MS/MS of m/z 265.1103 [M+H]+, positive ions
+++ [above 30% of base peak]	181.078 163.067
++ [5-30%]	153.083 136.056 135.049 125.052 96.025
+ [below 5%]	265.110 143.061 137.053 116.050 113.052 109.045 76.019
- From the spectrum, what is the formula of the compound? C12H13FN4O2
- For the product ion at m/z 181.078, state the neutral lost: C3H4N2O
- Translate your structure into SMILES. Fc1cccnc1N1CC(O)CC1c1nc(C)no1
- Which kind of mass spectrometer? Bruker timsTOF Pro 2
- Energy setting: stepped 20/40/60 eV
- CCS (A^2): 153.7
